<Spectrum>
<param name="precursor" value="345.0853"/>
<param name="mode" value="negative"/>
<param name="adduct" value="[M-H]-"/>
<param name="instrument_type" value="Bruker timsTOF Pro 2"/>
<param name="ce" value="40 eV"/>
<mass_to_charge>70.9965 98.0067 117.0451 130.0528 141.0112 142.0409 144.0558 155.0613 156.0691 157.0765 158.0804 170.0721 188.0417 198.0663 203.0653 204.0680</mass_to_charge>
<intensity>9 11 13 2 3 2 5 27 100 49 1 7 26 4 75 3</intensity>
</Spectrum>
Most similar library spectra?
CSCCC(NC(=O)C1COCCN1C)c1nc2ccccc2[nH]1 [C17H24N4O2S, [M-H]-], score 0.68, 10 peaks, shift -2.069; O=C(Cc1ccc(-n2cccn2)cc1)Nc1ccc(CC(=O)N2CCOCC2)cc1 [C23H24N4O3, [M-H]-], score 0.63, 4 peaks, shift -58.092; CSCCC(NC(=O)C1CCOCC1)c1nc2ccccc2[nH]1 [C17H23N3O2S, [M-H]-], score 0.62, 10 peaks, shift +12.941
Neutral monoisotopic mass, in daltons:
346.0922
Which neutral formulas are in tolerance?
C16H18N4OS2 (+1.1 ppm), C15H14N4O6 (+3.6 ppm), C16H21ClFO3P (+7.2 ppm); 99 CHNOPSFCl formulas within 10 ppm
From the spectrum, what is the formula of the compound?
C16H18N4OS2
Key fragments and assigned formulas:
203.0653 C11H11N2S-, 157.0765 C10H9N2-, 156.0691 C10H8N2-
Please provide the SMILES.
CSCCC(NC(=O)c1scnc1C)c1nc2ccccc2[nH]1
